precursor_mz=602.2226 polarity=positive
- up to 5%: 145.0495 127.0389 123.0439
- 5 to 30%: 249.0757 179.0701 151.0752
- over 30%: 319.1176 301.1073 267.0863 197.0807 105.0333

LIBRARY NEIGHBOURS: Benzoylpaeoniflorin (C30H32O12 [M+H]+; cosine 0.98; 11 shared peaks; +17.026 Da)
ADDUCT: [M+NH4]+
NEUTRAL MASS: 584.1894
FORMULA: C30H32O12
DIAGNOSTIC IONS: 105.0333 = benzoyl
NP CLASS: Terpenoids / Monoterpenoids
NAME: Benzoylalbiflorin
SMILES: CC12CC(O)C3CC1(OC1OC(COC(=O)c4ccccc4)C(O)C(O)C1O)C3(COC(=O)c1ccccc1)C(=O)O2
MAIN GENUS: Paeonia
INSTRUMENT: Orbitrap ID-X
COLLISION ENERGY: NCE 20
